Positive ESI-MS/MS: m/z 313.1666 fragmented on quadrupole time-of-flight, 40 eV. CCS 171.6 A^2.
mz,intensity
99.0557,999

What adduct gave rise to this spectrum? [M+H]+. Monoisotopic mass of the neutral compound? 312.1586. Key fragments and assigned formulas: 99.0557 C4H7N2O+. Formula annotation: C17H20N4O2. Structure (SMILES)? O=C(NCCn1ccnc1)N1CC=C(c2ccc(O)cc2)CC1. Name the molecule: 4-(4-hydroxyphenyl)-N-[2-(1H-imidazol-1-yl)ethyl]-1,2,3,6-tetrahydropyridine-1-carboxamide.
